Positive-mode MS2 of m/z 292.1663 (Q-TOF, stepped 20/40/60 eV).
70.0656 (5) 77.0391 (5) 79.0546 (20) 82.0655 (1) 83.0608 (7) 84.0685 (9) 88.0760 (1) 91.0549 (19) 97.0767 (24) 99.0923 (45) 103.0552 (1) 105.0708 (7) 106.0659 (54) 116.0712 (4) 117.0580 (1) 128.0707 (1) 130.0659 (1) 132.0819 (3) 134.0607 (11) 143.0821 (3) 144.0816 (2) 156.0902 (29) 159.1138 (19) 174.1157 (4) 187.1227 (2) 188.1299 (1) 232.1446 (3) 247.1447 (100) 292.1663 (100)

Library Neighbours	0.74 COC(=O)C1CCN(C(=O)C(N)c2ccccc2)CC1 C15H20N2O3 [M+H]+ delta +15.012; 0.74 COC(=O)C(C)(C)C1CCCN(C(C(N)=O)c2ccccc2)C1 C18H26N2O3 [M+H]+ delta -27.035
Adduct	[M+H]+
Neutral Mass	291.1583
Formula	C15H21N3O3
Fragments	247.1447 C14H19N2O2+, 106.0659 C7H8N+, 99.0923 C5H11N2+
Diagnostic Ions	91.0549 = benzyl/tropylium, 77.0391 = phenyl
Smiles	COC(=O)CN1CCN(C(C(N)=O)c2ccccc2)CC1
